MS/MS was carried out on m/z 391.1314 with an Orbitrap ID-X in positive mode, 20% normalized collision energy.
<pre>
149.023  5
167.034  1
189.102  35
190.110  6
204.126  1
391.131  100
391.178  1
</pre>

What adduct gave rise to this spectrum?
[M+H]+
MolecularFormula:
C19H22N2O5S
Fragment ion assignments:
190.110 C11H14N2O+, 189.102 C11H13N2O+
Give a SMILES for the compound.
COc1ccc(S(=O)(=O)Nc2ccc(N3CCCC3=O)c(C)c2)cc1OC
